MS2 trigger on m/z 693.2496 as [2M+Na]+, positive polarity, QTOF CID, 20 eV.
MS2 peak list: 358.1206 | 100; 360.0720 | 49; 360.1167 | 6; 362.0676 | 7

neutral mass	335.1304
formula	C16H21N3O3S
rdbe	8
